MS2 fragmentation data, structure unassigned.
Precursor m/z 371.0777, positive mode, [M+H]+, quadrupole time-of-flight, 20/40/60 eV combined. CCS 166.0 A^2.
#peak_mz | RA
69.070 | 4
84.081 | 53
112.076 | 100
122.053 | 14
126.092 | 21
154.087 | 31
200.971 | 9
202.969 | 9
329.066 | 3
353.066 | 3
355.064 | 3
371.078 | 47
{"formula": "C16H20BrFN2O2", "smiles": "CC(=O)N1CCCC(C(=O)NCCc2ccc(F)c(Br)c2)C1", "name": "1-acetyl-N-[2-(3-bromo-4-fluorophenyl)ethyl]piperidine-3-carboxamide"}
